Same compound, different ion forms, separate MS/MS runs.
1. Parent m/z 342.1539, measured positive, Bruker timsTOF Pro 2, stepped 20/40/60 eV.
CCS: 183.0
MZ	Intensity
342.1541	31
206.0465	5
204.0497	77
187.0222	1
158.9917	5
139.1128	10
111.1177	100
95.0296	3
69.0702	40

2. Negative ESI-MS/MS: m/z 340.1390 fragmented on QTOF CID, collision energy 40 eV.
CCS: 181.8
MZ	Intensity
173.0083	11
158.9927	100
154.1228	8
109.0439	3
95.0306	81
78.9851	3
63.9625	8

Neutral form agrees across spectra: 341.1466 from 342.1539 as [M+H]+; 341.1463 from 340.1390 as [M-H]-.
{"formula": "C17H24FNO3S", "fragments": "from the [M-H]- precursor, 173.0083 C7H6FO2S-; 158.9927 C6H4FO2S-; 154.1228 C9H16NO-; 95.0306 C6H4F-; 63.9625 O2S-", "smiles": "CC1(C)CCC(C(=O)NCCS(=O)(=O)c2ccc(F)cc2)CC1"}
